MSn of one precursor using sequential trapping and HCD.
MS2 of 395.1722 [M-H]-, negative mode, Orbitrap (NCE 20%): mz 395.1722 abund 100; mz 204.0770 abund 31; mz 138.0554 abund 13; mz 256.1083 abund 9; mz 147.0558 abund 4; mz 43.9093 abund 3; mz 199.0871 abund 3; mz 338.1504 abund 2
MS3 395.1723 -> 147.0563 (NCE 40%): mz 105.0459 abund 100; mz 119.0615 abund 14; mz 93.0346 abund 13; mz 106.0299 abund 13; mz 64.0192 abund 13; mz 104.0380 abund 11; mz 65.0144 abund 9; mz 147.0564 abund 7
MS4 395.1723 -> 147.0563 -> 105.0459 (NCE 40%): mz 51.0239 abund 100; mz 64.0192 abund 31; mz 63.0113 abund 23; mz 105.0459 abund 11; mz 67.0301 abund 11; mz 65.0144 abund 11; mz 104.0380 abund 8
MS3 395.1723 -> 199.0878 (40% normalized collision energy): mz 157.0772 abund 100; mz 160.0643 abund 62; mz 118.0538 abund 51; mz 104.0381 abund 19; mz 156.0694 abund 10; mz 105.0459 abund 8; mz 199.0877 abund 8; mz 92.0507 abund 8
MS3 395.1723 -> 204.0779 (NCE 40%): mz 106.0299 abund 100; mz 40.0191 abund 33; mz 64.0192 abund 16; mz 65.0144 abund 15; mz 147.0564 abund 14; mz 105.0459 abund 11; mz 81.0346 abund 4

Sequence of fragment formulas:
C21H23N4O4- -(C13H16N2O3)-> C8H7N2O- -(C2H2O)-> C6H5N2-
C21H23N4O4- -(C9H12N2O3)-> C12H11N2O-
C21H23N4O4- -(C11H13NO2)-> C10H10N3O2-
Q: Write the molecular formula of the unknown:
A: C21H24N4O4
Q: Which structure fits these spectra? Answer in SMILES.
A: Cc1ccc(-c2cc(C(=O)N(C)C3CCN(C(=O)c4cc(C)oc4C)C3)[nH]n2)o1
